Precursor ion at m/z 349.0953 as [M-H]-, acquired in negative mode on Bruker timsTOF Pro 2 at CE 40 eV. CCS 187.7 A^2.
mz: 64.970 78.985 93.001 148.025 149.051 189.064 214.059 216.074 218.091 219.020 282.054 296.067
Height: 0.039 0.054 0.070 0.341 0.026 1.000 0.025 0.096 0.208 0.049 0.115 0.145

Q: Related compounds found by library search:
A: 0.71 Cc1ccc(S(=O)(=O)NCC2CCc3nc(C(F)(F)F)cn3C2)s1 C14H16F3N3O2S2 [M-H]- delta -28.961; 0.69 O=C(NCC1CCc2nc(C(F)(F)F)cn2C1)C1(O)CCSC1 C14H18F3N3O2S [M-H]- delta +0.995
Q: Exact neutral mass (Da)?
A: 350.1024
Q: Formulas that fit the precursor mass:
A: C13H17F3N4O2S (+0.4 ppm), C19H10N8 (-0.8 ppm), C16H16F2N4OS (+3.7 ppm), C15H24ClFN2S2 (-7.9 ppm); 105 CHNOPSFCl formulas within 10 ppm
Q: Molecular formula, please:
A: C13H17F3N4O2S
Q: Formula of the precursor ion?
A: C13H16F3N4O2S-
Q: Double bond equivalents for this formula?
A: 6
Q: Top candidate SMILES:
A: N#CCCCS(=O)(=O)NCC1CCc2nc(C(F)(F)F)cn2C1
